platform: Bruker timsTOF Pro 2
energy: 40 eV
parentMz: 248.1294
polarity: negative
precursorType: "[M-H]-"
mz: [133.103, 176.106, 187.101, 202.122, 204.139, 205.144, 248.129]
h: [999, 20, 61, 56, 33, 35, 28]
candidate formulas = C14H19NO3 (+0.7 ppm), C11H20FNO4 (-3.9 ppm), C9H20ClN5O (+4.2 ppm), C7H16FN7O2 (+6.9 ppm); 8 CHNOPSFCl formulas within 10 ppm
formula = C14H19NO3
groups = carboxylic acid; amide; benzene ring
smiles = CC(NC(=O)c1ccc(C(C)(C)C)cc1)C(=O)O
name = 2-[(4-tert-butylphenyl)formamido]propanoic acid
